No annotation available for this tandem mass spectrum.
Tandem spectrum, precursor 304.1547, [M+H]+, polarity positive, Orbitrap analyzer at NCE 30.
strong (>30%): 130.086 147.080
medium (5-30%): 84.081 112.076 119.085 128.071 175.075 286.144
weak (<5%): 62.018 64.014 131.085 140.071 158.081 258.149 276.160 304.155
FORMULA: C17H21NO4
SMILES: Cc1cc2c(cc1C)OC(C(=O)N1CCCC(C(=O)O)C1)C2
